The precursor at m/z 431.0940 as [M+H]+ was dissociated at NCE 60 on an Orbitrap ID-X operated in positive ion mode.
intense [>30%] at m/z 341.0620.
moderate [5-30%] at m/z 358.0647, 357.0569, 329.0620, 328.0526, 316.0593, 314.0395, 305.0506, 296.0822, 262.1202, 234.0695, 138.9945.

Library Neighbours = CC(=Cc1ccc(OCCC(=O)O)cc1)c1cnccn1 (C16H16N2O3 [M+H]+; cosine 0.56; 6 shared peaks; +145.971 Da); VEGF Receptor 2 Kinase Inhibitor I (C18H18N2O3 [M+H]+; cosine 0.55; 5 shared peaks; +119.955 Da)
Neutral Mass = 430.0866
Formula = C20H19ClN4O3S
Precursor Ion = C20H20ClN4O3S+
Fragments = 357.0569 C17H14ClN4OS+, 341.0620 C17H14ClN4S+, 329.0620 C16H14ClN4S+, 314.0395 C17H13ClNOS+, 234.0695 C11H12N3OS+
Smiles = COC(=O)CC1N=C(c2ccc(Cl)cc2)c2c(sc(CO)c2C)-n2c(C)nnc21
